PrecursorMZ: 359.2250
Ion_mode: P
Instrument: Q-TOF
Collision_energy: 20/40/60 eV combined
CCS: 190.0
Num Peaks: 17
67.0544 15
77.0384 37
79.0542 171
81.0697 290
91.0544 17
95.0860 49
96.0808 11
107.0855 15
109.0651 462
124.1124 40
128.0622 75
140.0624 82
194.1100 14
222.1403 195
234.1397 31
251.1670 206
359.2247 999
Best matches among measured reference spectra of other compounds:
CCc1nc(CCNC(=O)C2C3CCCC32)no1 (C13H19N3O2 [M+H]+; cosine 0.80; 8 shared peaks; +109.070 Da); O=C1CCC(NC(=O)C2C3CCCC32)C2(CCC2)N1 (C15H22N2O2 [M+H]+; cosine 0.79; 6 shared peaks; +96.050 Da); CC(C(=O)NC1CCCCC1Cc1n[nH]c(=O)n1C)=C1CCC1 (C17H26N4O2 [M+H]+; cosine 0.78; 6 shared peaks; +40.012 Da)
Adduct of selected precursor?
[M+H]+
What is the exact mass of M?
358.2169
Best-fit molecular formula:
C20H27FN4O
Q: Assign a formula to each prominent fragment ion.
251.1670 C13H20FN4+, 109.0651 C7H9O+, 81.0697 C6H9+
RDB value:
9
Structure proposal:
Cc1ncnc(N2CCCC23CCN(C(=O)C2C4CCCC42)CC3)c1F
